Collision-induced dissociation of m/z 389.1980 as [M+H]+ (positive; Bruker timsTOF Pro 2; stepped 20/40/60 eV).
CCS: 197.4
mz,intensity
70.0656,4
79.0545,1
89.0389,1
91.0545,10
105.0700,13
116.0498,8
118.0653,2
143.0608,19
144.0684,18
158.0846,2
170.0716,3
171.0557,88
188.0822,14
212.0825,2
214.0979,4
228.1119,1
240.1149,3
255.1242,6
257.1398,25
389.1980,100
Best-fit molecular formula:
C23H24N4O2
Putative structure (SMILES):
O=C(NC1CCN(C(=O)CCc2ccccc2)C1)c1ccc(-n2ccnc2)cc1
